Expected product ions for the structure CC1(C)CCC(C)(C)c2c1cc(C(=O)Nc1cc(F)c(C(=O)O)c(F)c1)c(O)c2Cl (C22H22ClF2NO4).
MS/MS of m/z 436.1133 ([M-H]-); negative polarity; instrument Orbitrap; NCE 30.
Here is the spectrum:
high (30-100%) | 392.1217
mid (5-30%) | 372.1157; 436.1117
